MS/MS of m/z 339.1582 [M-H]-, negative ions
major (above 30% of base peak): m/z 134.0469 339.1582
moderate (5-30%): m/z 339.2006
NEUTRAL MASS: 340.1648
CANDIDATE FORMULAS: C14H29O7P (+1.1 ppm), C16H24F4O3 (-2.0 ppm), C17H20N6O2 (+2.1 ppm), C13H25FN2O7 (+2.6 ppm); 24 CHNOPSFCl formulas within 5 ppm
FORMULA: C17H20N6O2
SMILES: COc1c(C)ccc(NC(=O)C(C)n2cnc3c(N)ncnc32)c1C
INSTRUMENT: Orbitrap ID-X
COLLISION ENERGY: NCE 20
